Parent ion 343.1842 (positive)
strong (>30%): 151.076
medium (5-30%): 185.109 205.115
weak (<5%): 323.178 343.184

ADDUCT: [M+H]+
CANDIDATE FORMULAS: C16H29ClF2O3 (-1.2 ppm), C18H28FO3P (+2.7 ppm), C17H24F2N2O3 (+4.2 ppm), C25H23F (-4.3 ppm), C11H26N4O8 (+5.4 ppm); 44 CHNOPSFCl formulas within 10 ppm
FORMULA: C17H24F2N2O3
FRAGMENTS: 205.115 C9H15F2N2O+, 185.109 C9H14FN2O+, 151.076 C9H11O2+
SMILES: COc1ccc(CNC(=O)NCC2CCC(F)(F)CC2)cc1OC
NAME: 1-[(4,4-difluorocyclohexyl)methyl]-3-[(3,4-dimethoxyphenyl)methyl]urea
INSTRUMENT: Bruker timsTOF Pro 2
COLLISION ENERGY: 20 eV
CCS: 184.5
